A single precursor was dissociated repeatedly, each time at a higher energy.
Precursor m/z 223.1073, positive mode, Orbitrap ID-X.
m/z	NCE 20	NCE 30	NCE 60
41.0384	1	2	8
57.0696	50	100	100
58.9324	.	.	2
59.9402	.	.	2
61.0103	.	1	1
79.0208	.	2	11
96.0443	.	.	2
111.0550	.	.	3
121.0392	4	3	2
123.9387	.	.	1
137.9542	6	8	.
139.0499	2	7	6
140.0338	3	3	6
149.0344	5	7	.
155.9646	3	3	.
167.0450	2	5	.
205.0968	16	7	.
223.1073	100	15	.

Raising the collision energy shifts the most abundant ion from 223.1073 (C11H15N2O3+) to 57.0696 (C4H9+).
Adduct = [M+H]+
Fragments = 205.0968 C11H13N2O2+, 57.0696 C4H9+
Formula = C11H14N2O3
Smiles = CC(C)(C)C(=O)Nc1ccc(C(=O)O)cn1
